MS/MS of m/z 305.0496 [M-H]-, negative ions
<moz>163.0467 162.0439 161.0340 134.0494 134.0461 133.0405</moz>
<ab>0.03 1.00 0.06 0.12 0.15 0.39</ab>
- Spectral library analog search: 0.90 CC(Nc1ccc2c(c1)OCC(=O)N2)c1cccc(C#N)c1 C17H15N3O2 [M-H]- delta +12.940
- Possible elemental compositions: C8H14N6O3S2 (0.0 ppm), C8H20ClN2O4PS (-0.4 ppm), C15H12ClFN2O2 (-0.8 ppm), C7H14Cl2F2N6O (-1.8 ppm), C8H19O8PS (+10.0 ppm); 72 CHNOPSFCl formulas within 10 ppm
- Give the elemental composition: C15H12ClFN2O2
- Fragment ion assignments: 162.0439 C8H6N2O2-, 161.0340 C8H5N2O2-, 133.0405 C7H5N2O-
- Compound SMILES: O=C1COc2cc(NCc3ccc(F)c(Cl)c3)ccc2N1
- Which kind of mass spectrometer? Bruker timsTOF Pro 2
- CE: 40 eV
- CCS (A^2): 176.1
